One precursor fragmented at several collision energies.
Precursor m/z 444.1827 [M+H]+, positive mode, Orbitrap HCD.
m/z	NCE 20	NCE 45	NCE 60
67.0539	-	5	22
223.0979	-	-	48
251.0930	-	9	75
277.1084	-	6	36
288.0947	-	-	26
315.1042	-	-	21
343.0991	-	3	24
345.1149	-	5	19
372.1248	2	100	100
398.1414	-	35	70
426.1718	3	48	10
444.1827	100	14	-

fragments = 426.1718 C25H21FN5O+, 398.1414 C23H17FN5O+, 345.1149 C20H14FN4O+, 343.0991 C20H12FN4O+, 315.1042 C19H12FN4+, 277.1084 C16H13N4O+, 251.0930 C14H11N4O+, 223.0979 C13H11N4+
formula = C25H22FN5O2
smiles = O=C1Cc2cc(-c3c(-c4ccc(F)cc4)nn4c(N5CCC(O)CC5)nccc34)ccc2N1
